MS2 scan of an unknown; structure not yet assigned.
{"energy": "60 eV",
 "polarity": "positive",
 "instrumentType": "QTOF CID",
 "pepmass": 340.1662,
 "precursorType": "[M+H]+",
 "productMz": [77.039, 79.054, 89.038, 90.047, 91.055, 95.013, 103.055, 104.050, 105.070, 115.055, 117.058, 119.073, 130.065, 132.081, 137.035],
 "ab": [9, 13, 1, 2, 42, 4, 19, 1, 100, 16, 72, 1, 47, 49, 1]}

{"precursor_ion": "C19H22N3O3+", "fragments": "132.081 C9H10N+; 117.058 C8H7N+; 105.070 C8H9+", "formula": "C19H21N3O3", "rdbe": "11", "smiles": "c1(CN2CC(c3ccccc3)OCC2(C)C)nnc(-c2ccco2)o1"}
